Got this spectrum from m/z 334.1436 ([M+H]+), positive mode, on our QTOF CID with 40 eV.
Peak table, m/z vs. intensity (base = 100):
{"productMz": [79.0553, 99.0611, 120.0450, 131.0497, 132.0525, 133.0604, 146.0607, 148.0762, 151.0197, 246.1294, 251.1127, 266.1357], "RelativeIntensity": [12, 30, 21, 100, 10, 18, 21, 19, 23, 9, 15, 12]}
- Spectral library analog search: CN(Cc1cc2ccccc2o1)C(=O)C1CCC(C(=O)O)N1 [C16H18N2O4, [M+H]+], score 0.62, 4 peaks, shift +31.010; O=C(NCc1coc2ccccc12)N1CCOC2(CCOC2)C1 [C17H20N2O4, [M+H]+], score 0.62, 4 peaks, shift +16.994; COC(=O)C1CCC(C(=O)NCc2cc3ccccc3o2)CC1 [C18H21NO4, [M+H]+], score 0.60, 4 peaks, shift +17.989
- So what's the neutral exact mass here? 333.1352
- From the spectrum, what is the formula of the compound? C16H19F4NO2
- Give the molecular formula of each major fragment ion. 151.0197 C8H4FO2+; 120.0450 C7H6NO+; 99.0611 C6H8F+
- To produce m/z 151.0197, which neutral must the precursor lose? C8H16F3N
- 2D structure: CCOc1ccccc1C(F)(F)C(=O)NCC1CCC(F)(F)C1
